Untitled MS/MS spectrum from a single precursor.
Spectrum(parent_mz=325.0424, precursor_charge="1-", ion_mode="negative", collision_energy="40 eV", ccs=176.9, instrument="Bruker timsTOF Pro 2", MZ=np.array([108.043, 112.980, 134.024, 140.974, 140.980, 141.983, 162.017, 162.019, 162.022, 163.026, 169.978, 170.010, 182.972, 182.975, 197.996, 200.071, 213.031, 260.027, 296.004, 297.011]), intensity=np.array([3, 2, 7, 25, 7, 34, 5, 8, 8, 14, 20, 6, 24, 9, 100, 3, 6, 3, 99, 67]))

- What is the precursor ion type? [M-H]-
- Losses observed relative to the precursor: C2H4 (ethylene) to 297.011
- Neutral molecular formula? C14H15ClN2O3S
- Known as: 3-chloro-5-ethoxy-4-hydroxy-N-methyl-N-[(1,3-thiazol-2-yl)methyl]benzamide
- Top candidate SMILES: CCOc1cc(C(=O)N(C)Cc2nccs2)cc(Cl)c1O
